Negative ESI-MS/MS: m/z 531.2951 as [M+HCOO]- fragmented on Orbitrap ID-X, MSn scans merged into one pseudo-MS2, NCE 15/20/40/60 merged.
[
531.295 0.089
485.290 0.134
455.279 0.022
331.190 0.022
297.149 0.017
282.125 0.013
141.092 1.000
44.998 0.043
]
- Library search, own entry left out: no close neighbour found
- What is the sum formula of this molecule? C29H42O6
- Assign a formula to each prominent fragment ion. 485.290 C29H41O6-, 141.092 C8H13O2-, 44.998 CHO2-
- Parent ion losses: CH2O2 (formic acid from the adduct) to 485.290
- From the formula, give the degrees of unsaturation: 9
- Class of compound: Steroids and steroid derivatives / Pregnane steroids
- Write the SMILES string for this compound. CC12CCC(=O)C=C1CCC1C2C(O)CC2(C)C1CCC2(O)C(=O)COC(=O)CCC1CCCC1
- Best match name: Hydrocortisone cypionate
